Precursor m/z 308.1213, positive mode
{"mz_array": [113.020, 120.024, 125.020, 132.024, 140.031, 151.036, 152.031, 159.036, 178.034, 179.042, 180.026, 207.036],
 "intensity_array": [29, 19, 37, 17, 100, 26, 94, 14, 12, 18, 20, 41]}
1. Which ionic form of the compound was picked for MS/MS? [M+H]+
2. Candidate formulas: C10H13N9O3 (-0.4 ppm), C15H15F2N3O2 (+2.6 ppm), C14H20ClF2NO2 (-3.4 ppm), C18H14FN3O (+6.3 ppm); 36 CHNOPSFCl formulas within 10 ppm
3. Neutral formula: C15H15F2N3O2
4. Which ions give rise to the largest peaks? 207.036 C10H5F2N2O+; 179.042 C9H5F2N2+; 178.034 C9H4F2N2+; 159.036 C9H4FN2+; 113.020 C6H3F2+
5. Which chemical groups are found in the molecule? amide, alcohol, benzene ring, pyrrolidine, pyrazole, aryl fluoride
6. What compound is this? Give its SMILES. c1(C(=O)N2CCCC2CO)cnn(-c2ccc(F)cc2F)c1
7. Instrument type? Bruker timsTOF Pro 2
8. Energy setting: 60 eV
9. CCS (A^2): 169.0
